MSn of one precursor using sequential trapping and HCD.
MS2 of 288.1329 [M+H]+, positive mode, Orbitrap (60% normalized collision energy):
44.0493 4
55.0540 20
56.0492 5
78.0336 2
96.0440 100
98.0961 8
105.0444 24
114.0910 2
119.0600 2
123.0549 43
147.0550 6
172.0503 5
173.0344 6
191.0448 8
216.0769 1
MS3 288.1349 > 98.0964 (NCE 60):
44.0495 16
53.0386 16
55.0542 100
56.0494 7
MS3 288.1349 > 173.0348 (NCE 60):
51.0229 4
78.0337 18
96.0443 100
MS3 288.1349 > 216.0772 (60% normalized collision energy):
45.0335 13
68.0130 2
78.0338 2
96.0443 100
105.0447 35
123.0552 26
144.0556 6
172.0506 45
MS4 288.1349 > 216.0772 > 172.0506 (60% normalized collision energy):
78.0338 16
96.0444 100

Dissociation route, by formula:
C15H18N3O3+ -(C9H6N2O3)-> C6H12N+
C15H18N3O3+ -(C6H13NO)-> C9H5N2O2+
C15H18N3O3+ -(C4H8O)-> C11H10N3O2+ -(C2H4O)-> C9H6N3O+
Question: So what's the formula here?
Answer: C15H17N3O3
Question: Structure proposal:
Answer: O=C(c1cnc2ccccn2c1=O)N(CCO)C1CCC1
Question: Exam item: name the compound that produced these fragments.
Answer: N-cyclobutyl-N-(2-hydroxyethyl)-4-oxo-4H-pyrido[1,2-a]pyrimidine-3-carboxamide
